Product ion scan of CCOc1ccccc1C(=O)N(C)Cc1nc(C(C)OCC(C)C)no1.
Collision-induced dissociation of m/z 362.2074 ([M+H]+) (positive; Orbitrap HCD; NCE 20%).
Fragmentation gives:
- LARGE (>30%): 149.0593
- MEDIUM (5-30%): 121.0644, 57.0696
- SMALL (<5%): 220.0967, 202.1222
